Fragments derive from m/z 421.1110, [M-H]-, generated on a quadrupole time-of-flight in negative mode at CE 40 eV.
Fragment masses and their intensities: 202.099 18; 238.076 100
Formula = C19H23ClN4O3S
Smiles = c1(NS(C)(=O)=O)ccc(CNc2ncc(C(=O)N3CCCCC3)cc2Cl)cc1
